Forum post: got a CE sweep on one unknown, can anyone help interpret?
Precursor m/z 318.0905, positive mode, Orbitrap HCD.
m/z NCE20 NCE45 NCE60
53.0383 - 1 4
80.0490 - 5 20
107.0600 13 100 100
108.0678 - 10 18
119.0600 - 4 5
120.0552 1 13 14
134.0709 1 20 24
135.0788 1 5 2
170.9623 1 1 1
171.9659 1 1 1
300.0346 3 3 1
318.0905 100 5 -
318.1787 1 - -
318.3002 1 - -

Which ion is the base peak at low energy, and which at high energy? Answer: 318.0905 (C15H16N3O3S+) and 107.0600 (C6H7N2+), respectively.
Question: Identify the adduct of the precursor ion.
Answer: [M+H]+
Question: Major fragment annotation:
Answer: 134.0709 C7H8N3+, 120.0552 C6H6N3+, 108.0678 C6H8N2+, 107.0600 C6H7N2+
Question: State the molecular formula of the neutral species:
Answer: C15H15N3O3S
Question: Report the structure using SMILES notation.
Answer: CC(=O)c1ccc(S(=O)(=O)N2CCc3ncncc3C2)cc1
